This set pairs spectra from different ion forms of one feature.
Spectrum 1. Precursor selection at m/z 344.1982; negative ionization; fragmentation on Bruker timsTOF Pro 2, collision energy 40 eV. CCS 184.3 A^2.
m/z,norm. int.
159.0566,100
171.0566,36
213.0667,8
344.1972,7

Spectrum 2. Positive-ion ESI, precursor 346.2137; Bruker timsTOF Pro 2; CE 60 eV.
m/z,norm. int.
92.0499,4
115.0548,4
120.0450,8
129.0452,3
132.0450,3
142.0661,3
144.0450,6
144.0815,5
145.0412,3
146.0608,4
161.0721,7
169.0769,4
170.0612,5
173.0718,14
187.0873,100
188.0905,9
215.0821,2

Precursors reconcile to 345.2055 from 344.1982 as [M-H]-, 345.2064 from 346.2137 as [M+H]+.
Q: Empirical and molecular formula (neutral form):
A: C19H27N3O3
Q: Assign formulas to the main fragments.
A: from the [M+H]+ precursor, 187.0873 C11H11N2O+; 173.0718 C10H9N2O+; 170.0612 C11H8NO+; 161.0721 C9H9N2O+; 144.0450 C9H6NO+
Q: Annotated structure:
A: C(=O)(CCCc1nc2ccccc2c(=O)[nH]1)NCC(C)(O)C(C)CC
